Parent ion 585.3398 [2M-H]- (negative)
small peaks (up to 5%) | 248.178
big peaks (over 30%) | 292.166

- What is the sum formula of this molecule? C15H23N3O3
- Candidate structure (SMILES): Cc1nn(C)c(C)c1C(=O)N1CCCC(CCC(=O)O)C1
- What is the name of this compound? 3-[1-(1,3,5-trimethyl-1H-pyrazole-4-carbonyl)piperidin-3-yl]propanoic acid
- MS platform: Bruker timsTOF Pro 2
- Which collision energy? stepped 20/40/60 eV
- Collision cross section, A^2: 240.7
